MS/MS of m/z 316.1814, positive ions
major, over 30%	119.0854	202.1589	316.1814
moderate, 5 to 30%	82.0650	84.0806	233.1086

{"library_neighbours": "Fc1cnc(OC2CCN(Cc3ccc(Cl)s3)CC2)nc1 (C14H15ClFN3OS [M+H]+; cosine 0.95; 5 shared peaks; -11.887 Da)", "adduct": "[M+H]+", "neutral_mass": "315.1747", "candidate_formulas": "C18H22FN3O (-1.8 ppm), C21H21N3 (+1.8 ppm), C13H25N5O2S (+3.9 ppm), C20H26ClN (-4.0 ppm), C9H25N5O7 (-4.0 ppm); 10 CHNOPSFCl formulas within 5 ppm", "formula": "C18H22FN3O", "precursor_ion": "C18H23FN3O+", "diagnostic_ions": "84.0806 = tetrahydropyridinium (piperidine type)", "smiles": "Cc1ccc(C)c(CN2CCC(Oc3ncc(F)cn3)CC2)c1", "instrument": "Orbitrap ID-X", "collision_energy": "NCE 20"}
